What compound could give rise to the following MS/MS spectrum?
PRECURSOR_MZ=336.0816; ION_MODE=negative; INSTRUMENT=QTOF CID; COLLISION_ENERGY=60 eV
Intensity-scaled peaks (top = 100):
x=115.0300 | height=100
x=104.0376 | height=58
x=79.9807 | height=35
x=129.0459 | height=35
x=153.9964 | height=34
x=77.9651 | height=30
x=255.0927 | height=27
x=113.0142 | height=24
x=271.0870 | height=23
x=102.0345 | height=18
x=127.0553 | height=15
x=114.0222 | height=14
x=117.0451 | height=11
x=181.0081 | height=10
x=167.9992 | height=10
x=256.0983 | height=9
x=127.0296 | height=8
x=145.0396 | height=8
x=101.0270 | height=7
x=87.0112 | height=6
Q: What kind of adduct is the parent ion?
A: [M-H]-
Q: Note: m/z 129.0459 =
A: C8H5N2-
Q: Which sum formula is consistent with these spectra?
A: C18H15N3O2S
Q: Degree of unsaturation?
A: 13
Q: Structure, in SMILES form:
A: N#Cc1cc(S(N)(=O)=O)ccc1NCc1ccc2ccccc2c1
